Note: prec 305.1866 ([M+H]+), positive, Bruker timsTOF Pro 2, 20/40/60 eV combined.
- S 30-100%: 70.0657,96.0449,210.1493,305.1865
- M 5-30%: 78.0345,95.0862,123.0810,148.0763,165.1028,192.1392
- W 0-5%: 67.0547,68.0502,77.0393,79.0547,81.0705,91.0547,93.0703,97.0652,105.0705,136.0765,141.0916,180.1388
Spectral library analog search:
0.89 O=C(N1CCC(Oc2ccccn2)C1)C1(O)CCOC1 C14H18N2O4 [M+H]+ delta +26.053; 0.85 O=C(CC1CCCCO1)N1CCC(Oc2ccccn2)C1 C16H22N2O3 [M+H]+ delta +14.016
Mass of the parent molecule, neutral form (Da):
304.1787
Formula:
C17H24N2O3
Main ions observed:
210.1493 C12H20NO2+, 192.1392 C12H18NO+, 165.1028 C9H13N2O+, 148.0763 C9H10NO+, 96.0449 C5H6NO+, 95.0862 C7H11+, 78.0345 C5H4N+, 70.0657 C4H8N+
Which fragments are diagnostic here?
70.0657 = pyrrolinium (proline/pyrrolidine immonium)
Index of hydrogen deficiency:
7
Molecular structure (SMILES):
O=C(CCC1CCOCC1)N1CCC(Oc2ccccn2)C1
